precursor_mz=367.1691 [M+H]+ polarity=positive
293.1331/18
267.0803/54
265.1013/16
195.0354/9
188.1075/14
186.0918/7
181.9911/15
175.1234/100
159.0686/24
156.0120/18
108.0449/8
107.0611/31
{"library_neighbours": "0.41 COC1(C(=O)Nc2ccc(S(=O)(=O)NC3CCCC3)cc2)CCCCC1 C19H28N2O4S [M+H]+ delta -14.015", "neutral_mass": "366.1613", "formula": "C18H26N2O4S", "groups": "amide, methoxy, sulfonamide, benzene ring", "smiles": "COC1(CC(=O)Nc2ccc(S(=O)(=O)NC3CCCC3)cc2)CCC1", "instrument": "Bruker timsTOF Pro 2", "collision_energy": "40 eV", "ccs": "199.0"}
